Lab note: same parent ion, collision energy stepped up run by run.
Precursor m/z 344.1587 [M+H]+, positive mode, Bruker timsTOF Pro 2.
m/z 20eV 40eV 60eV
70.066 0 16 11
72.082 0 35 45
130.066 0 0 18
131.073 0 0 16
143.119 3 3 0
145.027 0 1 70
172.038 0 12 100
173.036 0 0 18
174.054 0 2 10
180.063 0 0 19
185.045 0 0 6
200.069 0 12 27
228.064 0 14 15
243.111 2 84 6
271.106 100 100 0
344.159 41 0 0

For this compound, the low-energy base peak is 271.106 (C13H14F3N2O+) and the high-energy base peak is 172.038 (C8H5F3N+).
Q: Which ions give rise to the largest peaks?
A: 271.106 C13H14F3N2O+, 243.111 C12H14F3N2+, 228.064 C11H9F3NO+, 200.069 C10H9F3N+, 174.054 C8H7F3N+, 172.038 C8H5F3N+, 145.027 C7H4F3+, 131.073 C9H9N+
Q: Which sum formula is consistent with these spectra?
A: C16H20F3N3O2
Q: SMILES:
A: CNC(=O)CCN(C)C1CCN(c2ccc(C(F)(F)F)cc2)C1=O
